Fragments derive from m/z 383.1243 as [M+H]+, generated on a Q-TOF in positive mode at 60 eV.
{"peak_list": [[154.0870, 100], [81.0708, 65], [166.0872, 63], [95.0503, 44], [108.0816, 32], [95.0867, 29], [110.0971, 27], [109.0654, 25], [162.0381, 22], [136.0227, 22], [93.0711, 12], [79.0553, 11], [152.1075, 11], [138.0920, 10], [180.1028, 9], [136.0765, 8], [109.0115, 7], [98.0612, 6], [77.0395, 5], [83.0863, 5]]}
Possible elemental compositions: C13H23F4O6P (+0.5 ppm), C12H19F5N2O6 (+1.8 ppm), C18H20F2N2O3S (+2.0 ppm), C23H23ClOS (+3.2 ppm), C23H20ClFO2 (+9.0 ppm); 151 CHNOPSFCl formulas within 10 ppm
Formula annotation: C18H20F2N2O3S
MS2 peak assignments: 152.1075 C9H14NO+, 110.0971 C7H12N+, 98.0612 C5H8NO+, 95.0867 C7H11+, 81.0708 C6H9+
Compound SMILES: O=C(CCN1C(=O)C2CCCCC2C1=O)Nc1ccccc1SC(F)F
